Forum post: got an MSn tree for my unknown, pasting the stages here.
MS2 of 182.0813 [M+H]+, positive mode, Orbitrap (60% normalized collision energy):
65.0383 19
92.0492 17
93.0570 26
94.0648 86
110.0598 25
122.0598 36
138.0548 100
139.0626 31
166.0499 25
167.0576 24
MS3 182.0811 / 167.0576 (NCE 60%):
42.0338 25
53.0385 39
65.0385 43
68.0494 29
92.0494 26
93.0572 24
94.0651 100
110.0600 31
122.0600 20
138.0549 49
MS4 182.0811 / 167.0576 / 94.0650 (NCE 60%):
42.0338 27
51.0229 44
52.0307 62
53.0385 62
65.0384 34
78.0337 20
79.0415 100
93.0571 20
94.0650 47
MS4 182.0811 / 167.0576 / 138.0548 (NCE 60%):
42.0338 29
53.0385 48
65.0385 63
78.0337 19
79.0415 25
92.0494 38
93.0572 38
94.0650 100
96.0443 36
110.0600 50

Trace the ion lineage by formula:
C9H12NO3+, minus CH3 gives C8H9NO3+, minus C2HO3 gives C6H8N+
C9H12NO3+, minus CH3 gives C8H9NO3+, minus CHO gives C7H8NO2+
FORMULA	C9H11NO3
SMILES	CCc1cc(C(=O)O)cn(C)c1=O
NAME	5-ethyl-1-methyl-6-oxo-1,6-dihydropyridine-3-carboxylic acid
